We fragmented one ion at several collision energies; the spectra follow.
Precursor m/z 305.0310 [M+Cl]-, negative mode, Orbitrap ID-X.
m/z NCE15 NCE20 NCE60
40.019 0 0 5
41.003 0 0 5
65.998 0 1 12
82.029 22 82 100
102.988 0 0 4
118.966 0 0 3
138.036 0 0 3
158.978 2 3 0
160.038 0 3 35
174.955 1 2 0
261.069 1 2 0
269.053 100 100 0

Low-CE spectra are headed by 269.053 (C12H8F3N2O2-); high-CE spectra are headed by 82.029 (C4H4NO-).
Note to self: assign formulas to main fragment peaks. 269.053 C12H8F3N2O2-, 160.038 C7H5F3N-, 82.029 C4H4NO-, 65.998 C3NO-. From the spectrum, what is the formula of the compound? C12H9F3N2O2. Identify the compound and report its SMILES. Cc1oncc1C(=O)Nc1ccc(C(F)(F)F)cc1. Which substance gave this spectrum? leflunomide.
